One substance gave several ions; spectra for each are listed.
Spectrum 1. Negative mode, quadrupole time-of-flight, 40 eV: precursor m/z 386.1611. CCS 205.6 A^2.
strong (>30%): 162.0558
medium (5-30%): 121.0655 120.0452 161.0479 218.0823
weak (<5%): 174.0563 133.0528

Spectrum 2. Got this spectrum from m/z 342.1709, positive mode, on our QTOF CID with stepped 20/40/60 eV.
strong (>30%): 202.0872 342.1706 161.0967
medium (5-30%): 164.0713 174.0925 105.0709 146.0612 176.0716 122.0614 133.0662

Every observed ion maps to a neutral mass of 341.1629 from 386.1611 as [M+HCOO]-; 341.1636 from 342.1709 as [M+H]+.
Formula: C20H23NO4
Fragments: from the [M+HCOO]- precursor, 218.0823 C12H12NO3-, 162.0558 C9H8NO2-, 161.0479 C9H7NO2-, 121.0655 C8H9O-, 120.0452 C7H6NO-
Smiles: CCc1cccc(OCC(O)COc2ccc3c(c2)NC(=O)CC3)c1
